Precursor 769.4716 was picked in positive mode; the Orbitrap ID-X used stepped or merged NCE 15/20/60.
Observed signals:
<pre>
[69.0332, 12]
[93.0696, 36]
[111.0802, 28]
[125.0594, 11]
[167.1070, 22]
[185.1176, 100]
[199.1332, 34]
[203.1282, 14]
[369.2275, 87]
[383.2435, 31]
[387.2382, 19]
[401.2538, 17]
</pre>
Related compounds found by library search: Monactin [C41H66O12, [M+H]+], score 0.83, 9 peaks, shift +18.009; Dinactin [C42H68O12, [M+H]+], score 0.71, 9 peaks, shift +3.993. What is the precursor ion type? [M+H]+. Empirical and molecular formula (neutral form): C41H68O13. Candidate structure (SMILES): CCC(O)CC1CCC(C(C)C(=O)OC(C)CC2CCC(C(C)C(=O)OC(C)CC3CCC(C(C)C(=O)OC(C)CC4CCC(C(C)C(=O)O)O4)O3)O2)O1.
